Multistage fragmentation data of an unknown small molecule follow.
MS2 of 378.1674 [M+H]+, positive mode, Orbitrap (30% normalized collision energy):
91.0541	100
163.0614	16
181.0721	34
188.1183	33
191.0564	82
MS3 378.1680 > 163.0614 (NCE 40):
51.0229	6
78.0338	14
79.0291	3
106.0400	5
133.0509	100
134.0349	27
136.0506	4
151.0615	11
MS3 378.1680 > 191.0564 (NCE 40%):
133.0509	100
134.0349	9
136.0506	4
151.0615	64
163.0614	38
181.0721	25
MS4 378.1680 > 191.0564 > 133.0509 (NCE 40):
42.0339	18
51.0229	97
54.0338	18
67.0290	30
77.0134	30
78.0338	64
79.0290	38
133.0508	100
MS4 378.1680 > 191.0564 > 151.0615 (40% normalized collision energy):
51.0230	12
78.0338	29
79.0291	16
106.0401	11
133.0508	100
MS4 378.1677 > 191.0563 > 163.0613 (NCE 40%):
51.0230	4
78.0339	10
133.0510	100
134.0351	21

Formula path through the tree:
C19H20N7O2+ -(C12H13N3O)-> C7H7N4O+
C19H20N7O2+ -(C11H13N3)-> C8H7N4O2+ -(C2H2O2)-> C6H5N4+
C19H20N7O2+ -(C11H13N3)-> C8H7N4O2+ -(C2O)-> C6H7N4O+
C19H20N7O2+ -(C11H13N3)-> C8H7N4O2+ -(CO)-> C7H7N4O+
What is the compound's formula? C19H19N7O2
Can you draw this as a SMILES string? Cc1cc(NC(=O)Cn2cnc3c(cnn3C)c2=O)n(Cc2ccccc2)n1
Which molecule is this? N-(1-benzyl-3-methyl-1H-pyrazol-5-yl)-2-{1-methyl-4-oxo-1H,4H,5H-pyrazolo[3,4-d]pyrimidin-5-yl}acetamide
